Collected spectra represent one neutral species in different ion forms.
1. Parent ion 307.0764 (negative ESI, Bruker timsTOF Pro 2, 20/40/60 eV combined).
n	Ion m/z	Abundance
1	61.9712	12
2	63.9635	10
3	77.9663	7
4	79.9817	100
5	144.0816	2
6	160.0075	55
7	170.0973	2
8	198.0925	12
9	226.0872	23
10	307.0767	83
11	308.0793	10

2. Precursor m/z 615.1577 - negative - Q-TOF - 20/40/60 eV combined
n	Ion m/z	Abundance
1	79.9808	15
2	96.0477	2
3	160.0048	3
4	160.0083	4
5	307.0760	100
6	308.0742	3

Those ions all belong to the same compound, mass 308.0837 from 307.0764 as [M-H]-, 308.0825 from 615.1577 as [2M-H]-.
1. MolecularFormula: C14H16N2O4S
2. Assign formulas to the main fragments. from the [M-H]- precursor, 226.0872 C14H12NO2-, 198.0925 C13H12NO-, 160.0075 C5H6NO3S-, 79.9817 H2NO2S-, 61.9712 NOS-
3. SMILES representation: CCc1ccc(NC(=O)c2cc(S(N)(=O)=O)c(C)o2)cc1
